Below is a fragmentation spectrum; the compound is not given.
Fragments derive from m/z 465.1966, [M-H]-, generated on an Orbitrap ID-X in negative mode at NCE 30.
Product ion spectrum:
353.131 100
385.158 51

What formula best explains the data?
C25H30N4O3S
Give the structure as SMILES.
COC(=O)C(CCSC)NC(=O)c1ccc(CNCc2cnc[nH]2)cc1-c1ccccc1C
